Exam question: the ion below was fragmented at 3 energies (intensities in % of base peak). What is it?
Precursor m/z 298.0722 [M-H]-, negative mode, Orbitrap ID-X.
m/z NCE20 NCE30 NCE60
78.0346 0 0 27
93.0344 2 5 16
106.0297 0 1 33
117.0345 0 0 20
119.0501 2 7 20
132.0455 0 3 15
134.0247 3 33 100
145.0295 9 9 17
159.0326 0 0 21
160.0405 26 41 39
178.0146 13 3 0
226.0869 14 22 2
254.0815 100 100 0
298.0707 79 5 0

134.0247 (C7H4NO2-) becomes the base peak at high energy, while 254.0815 (C15H12NO3-) holds that role at low energy.
1. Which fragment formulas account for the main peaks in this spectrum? 254.0815 C15H12NO3-; 226.0869 C14H12NO2-; 178.0146 C8H4NO4-; 160.0405 C9H6NO2-; 159.0326 C9H5NO2-; 145.0295 C9H5O2-; 134.0247 C7H4NO2-; 132.0455 C8H6NO-
2. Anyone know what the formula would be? C16H13NO5
3. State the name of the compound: Avenanthramide A
4. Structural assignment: O=C(C=Cc1ccc(O)cc1)Nc1ccc(O)cc1C(=O)O
5. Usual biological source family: Poaceae
